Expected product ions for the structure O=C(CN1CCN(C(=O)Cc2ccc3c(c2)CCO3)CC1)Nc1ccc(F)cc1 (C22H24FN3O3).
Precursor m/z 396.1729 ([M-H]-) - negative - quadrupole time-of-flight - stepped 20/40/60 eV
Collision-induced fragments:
m/z (Th)  RA (%)
396.173  83
236.121  100
110.041  26
